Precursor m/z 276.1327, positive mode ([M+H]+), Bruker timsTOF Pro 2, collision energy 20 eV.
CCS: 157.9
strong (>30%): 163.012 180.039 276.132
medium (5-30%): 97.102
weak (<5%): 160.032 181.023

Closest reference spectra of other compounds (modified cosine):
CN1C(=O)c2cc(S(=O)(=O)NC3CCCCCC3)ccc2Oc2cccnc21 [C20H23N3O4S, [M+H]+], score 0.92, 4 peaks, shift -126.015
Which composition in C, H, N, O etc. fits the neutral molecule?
C12H16F3N3O
Main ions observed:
180.039 C5H5F3N3O+; 163.012 C5H2F3N2O+; 97.102 C7H13+
Proposed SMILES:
CC1(C)CCC(NC(=O)c2nc[nH]c2C(F)(F)F)C1
